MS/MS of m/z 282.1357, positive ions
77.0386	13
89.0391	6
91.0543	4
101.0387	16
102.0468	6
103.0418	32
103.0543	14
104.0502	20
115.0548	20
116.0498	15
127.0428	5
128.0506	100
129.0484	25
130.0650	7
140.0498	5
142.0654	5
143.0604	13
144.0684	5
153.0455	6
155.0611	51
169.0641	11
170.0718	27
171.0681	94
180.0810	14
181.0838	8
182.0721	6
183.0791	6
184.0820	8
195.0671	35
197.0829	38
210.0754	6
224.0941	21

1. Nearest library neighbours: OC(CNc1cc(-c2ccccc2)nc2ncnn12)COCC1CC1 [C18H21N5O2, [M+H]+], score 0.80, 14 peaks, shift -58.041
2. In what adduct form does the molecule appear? [M+H]+
3. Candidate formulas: C12H24FNOS2 (+0.3 ppm), C7H17ClFN9 (+1.7 ppm), C15H15N5O (+2.7 ppm), C10H21FN3O3P (-7.2 ppm), C14H19NO5 (+7.5 ppm); 18 CHNOPSFCl formulas within 10 ppm
4. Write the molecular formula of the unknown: C15H15N5O
5. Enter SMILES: n1cnc2nc(-c3ccccc3)cc(N3CCC(O)C3)n12
6. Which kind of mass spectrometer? Bruker timsTOF Pro 2
7. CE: 60 eV
8. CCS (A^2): 166.3
